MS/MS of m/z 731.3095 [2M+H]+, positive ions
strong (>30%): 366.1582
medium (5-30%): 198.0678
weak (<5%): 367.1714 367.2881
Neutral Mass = 365.1506
Formula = C18H24ClN3O3
Fragments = 366.1582 C18H25ClN3O3+, 198.0678 C10H13ClNO+
Name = rac-(2R,3R)-N-(1-acetylpiperidin-4-yl)-2-(4-chlorophenyl)-3-hydroxypyrrolidine-1-carboxamide
Smiles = CC(=O)N1CCC(NC(=O)N2CCC(O)C2c2ccc(Cl)cc2)CC1
Instrument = Bruker timsTOF Pro 2
Collision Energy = 20 eV
Ccs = 263.0
